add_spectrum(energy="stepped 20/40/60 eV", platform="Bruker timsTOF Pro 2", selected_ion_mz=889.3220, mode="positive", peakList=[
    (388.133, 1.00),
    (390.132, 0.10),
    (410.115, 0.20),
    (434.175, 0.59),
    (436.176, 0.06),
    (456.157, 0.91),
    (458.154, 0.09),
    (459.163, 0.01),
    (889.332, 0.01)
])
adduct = [2M+Na]+
neutral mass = 433.1671
formula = C21H27N3O5S
precursor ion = C42H54N6NaO10S2+
rdbe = 10
groups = ester, amide, imide, urea, thiophene
smiles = CCOC(=O)c1c(NC(=O)CN2C(=O)NC3(CCCCC3)C2=O)sc2c1CCCC2
